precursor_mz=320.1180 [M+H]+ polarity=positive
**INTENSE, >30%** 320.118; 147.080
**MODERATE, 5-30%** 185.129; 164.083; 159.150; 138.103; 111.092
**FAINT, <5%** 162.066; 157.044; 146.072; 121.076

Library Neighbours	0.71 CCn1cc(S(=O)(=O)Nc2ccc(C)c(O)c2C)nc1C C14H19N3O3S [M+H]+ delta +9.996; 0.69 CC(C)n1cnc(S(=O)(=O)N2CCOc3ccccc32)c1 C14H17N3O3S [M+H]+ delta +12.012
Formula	C14H17N5O2S
Smiles	CCn1cc(S(=O)(=O)Nc2ccc3[nH]c(C)nc3c2)nc1C
Instrument	Bruker timsTOF Pro 2
Collision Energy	20 eV
Ccs	181.9
